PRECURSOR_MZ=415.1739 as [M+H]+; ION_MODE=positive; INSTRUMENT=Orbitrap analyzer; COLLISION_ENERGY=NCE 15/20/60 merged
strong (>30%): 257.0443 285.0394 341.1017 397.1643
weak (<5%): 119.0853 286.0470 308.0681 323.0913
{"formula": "C23H26O7", "precursor_ion": "C23H27O7+", "fragments": "397.1643 C23H25O6+; 341.1017 C19H17O6+; 285.0394 C15H9O6+", "np_class": "Shikimates and Phenylpropanoids / Xanthones / Plant xanthones", "smiles": "c12c(CCC(C)(C)O)c(O)c(O)cc1oc1cc(O)c(CC=C(C)C)c(O)c1c2=O", "name": "Garcinone C", "main_genus": "Garcinia"}
